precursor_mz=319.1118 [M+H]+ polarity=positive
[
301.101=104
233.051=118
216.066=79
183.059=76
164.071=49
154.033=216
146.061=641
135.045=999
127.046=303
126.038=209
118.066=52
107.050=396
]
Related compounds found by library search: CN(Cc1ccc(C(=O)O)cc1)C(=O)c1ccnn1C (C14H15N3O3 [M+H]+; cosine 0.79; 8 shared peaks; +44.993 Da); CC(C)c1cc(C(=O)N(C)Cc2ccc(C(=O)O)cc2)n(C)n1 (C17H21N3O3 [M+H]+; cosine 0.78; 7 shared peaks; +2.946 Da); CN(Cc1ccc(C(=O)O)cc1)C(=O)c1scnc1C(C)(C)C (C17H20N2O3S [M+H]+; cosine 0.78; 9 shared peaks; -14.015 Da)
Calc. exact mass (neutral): 318.1038
Formula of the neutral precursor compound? C16H18N2O3S
Which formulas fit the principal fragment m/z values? 146.061 C9H8NO+; 135.045 C8H7O2+; 107.050 C7H7O+
Substructure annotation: carboxylic acid; amide; benzene ring; thiazole
2D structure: CCCc1ncc(C(=O)N(C)Cc2ccc(C(=O)O)cc2)s1
Instrument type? Bruker timsTOF Pro 2
Energy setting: 40 eV
Collision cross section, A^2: 179.7
